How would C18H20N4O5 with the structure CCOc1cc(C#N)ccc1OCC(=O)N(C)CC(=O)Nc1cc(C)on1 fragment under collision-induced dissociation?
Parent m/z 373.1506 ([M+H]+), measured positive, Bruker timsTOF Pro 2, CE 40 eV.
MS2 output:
176.0713:100[C10H10NO2+] 148.0401:94[C8H6NO2+] 146.0608:35[C9H8NO+] 120.0451:31[C7H6NO+] 113.0476:10 176.0345:10[C9H6NO3+] 112.0400:9[C5H6NO2+] 92.0499:9[C6H6N+] 118.0294:7[C7H4NO+] 118.0657:6[C8H8N+] 150.0669:6[C7H8N3O+] 178.0618:6[C8H8N3O2+]
CCS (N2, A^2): 176.5
